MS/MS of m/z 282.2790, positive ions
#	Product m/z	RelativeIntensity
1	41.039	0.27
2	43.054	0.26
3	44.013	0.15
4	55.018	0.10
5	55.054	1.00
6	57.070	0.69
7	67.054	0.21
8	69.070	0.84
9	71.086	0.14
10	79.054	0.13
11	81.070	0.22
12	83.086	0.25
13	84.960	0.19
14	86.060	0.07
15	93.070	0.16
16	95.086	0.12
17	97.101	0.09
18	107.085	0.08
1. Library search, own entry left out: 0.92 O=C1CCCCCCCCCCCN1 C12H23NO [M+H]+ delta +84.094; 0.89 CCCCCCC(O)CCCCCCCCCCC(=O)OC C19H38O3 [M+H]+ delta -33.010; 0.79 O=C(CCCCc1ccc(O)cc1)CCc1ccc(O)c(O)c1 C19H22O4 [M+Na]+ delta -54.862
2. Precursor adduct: [M+H]+
3. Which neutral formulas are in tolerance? C18H35NO (-0.5 ppm)
4. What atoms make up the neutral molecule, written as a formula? C18H35NO
5. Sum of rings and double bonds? 2
6. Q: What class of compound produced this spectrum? Lipids and lipid-like molecules > Fatty Acyls
7. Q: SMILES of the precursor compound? CCCCCCCCC=CCCCCCCCC(N)=O
8. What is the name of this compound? Oleamide
9. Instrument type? Orbitrap ID-X
10. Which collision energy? 60% (normalized)
